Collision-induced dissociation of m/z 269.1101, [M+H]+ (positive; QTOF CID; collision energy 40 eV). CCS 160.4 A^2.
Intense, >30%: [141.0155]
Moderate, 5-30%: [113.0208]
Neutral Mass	268.1023
Formula	C13H14F2N2O2
Fragments	141.0155 C7H3F2O+, 113.0208 C6H3F2+
Smiles	C(=O)(c1ccc(F)cc1F)N1CCN(C(C)=O)CC1
